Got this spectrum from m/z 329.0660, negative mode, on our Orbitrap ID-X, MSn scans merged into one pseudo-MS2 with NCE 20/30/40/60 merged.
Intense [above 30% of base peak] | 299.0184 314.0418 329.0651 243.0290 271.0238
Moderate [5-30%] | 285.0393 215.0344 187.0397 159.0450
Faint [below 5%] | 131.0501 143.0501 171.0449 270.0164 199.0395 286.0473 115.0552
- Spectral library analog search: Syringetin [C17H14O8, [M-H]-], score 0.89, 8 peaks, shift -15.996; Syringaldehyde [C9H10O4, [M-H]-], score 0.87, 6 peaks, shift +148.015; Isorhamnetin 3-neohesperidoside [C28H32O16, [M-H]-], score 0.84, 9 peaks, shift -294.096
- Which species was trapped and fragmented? [M-H]-
- Which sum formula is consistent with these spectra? C17H14O7
- Annotate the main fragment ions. 314.0418 C16H10O7-, 299.0184 C15H7O7-, 285.0393 C15H9O6-, 271.0238 C14H7O6-, 159.0450 C10H7O2-, 131.0501 C9H7O-
- Neutral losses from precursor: CH3 (a methyl radical) to 314.0418
- What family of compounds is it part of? Anthracenes / Anthraquinones
- Molecule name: Aurantio-obtusin
- Give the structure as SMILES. COc1c(O)cc2c(c1O)C(=O)c1c(cc(C)c(O)c1OC)C2=O
- Literature-reported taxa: Senna tora, Senna obtusifolia
